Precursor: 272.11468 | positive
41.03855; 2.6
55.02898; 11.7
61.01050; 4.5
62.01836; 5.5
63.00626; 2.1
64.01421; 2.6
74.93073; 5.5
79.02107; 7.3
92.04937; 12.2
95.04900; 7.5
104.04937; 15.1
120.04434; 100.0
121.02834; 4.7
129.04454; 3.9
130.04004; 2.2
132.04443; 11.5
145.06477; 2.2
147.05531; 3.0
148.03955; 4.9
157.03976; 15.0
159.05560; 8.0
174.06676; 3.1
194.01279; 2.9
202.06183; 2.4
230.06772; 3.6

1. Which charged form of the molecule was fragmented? [M+H]+
2. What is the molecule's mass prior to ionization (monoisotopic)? 271.1069
3. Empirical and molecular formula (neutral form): C13H13N5O2
4. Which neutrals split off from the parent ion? C3H6 (propene) to 230.06772
5. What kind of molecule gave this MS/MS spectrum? Triazolopyrimidines
6. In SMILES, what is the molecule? [nH]1nc2c(=O)nc(-c3ccccc3OCCC)nc-2[nH]1
7. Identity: Zaprinast
8. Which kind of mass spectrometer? Orbitrap ID-X
9. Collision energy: NCE 60%
